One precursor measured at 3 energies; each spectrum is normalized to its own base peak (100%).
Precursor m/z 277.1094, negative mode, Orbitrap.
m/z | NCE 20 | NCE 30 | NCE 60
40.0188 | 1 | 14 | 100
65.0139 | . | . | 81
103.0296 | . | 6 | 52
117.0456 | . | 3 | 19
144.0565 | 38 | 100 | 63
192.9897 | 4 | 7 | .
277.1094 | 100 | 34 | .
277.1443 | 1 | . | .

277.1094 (C16H13N4O-) is most intense at low collision energy but is overtaken by 40.0188 (C2H2N-) at high collision energy.
Which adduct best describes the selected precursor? [M-H]-. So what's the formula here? C16H14N4O. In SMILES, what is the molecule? c1ccccc1CNC(=O)c1cc(-c2ccncc2)n[nH]1.
